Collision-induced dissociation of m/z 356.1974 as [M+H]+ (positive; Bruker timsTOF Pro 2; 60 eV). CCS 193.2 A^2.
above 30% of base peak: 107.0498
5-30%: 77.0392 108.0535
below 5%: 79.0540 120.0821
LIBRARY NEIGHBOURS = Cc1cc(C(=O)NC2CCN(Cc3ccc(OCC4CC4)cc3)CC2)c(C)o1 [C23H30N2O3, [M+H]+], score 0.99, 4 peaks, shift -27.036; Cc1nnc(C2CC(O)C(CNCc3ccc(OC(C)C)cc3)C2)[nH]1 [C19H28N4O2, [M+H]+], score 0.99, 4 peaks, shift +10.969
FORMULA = C20H25N3O3
FRAGMENTS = 107.0498 C7H7O+, 79.0540 C6H7+, 77.0392 C6H5+
SMILES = CCOc1ccc(CN(C)CC(=O)Nc2ccc(NC(C)=O)cc2)cc1
